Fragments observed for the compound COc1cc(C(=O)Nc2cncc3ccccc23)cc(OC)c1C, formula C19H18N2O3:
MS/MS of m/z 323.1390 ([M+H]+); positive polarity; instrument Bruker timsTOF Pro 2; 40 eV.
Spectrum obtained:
Ion m/z & intensity & assignment \\
77.039 & 5 & C6H5+ \\
91.055 & 31 & C7H7+ \\
93.070 & 7 & C7H9+ \\
108.057 & 6 & C7H8O+ \\
118.065 & 4 & C8H8N+ \\
121.065 & 3 & C8H9O+ \\
123.081 & 27 & C8H11O+ \\
136.052 & 14 & C8H8O2+ \\
145.076 & 5 & C9H9N2+ \\
146.060 & 19 & C9H8NO+ \\
151.076 & 39 & C9H11O2+ \\
165.055 & 32 & C9H9O3+ \\
171.056 & 21 & C10H7N2O+ \\
179.071 & 100 & C10H11O3+ \\
307.108 & 8 & C18H15N2O3+ \\
323.139 & 10 & C19H19N2O3+ \\
CCS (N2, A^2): 183.7
